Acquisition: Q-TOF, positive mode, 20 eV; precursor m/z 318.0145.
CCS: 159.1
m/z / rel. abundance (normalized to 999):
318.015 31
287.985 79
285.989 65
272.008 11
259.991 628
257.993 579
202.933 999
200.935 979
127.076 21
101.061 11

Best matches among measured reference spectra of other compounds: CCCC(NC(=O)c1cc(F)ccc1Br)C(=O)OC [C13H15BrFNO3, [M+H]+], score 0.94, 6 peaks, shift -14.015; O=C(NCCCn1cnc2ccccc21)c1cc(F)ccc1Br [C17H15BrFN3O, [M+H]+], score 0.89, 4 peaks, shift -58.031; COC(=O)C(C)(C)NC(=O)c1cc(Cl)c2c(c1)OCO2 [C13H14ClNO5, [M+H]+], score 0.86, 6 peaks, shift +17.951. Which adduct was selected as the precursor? [M+H]+. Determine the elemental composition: C12H13BrFNO3. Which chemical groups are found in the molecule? ester, amide, methoxy, benzene ring, aryl fluoride, aryl bromide. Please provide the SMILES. O=C(OC)C(CC)NC(=O)c1ccc(F)c(Br)c1.
